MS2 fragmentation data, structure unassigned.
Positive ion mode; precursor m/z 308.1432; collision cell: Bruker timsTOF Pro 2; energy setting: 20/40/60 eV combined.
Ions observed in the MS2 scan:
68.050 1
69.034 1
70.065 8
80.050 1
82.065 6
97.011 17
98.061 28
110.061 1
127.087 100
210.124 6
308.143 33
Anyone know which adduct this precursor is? [M+H]+. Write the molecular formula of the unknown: C15H21N3O2S. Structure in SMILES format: NC(=O)C1CCN(CC(=O)N(Cc2ccsc2)C2CC2)C1.
